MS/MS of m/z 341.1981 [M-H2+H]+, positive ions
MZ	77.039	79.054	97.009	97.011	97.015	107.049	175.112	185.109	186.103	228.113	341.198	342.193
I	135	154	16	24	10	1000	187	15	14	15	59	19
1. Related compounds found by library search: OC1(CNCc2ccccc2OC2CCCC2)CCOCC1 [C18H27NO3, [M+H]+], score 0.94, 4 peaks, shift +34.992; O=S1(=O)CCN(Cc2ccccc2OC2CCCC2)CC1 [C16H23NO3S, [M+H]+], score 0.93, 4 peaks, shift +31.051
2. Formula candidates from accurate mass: C10H28FN8O2P (+2.3 ppm), C19H26N4O2 (+2.6 ppm), C18H30O6 (+6.5 ppm), C12H23FN10O (+7.1 ppm); 33 CHNOPSFCl formulas within 10 ppm
3. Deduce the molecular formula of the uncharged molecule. C19H26N4O2
4. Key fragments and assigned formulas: 175.112 C12H15O+, 107.049 C7H7O+, 79.054 C6H7+, 77.039 C6H5+
5. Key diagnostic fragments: 77.039 = phenyl
6. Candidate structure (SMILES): C1CCCC1Oc1ccccc1CN1CC(OC)C(c2c[nH]nn2)C1
7. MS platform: Bruker timsTOF Pro 2
8. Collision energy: 20/40/60 eV combined
9. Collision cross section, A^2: 180.4
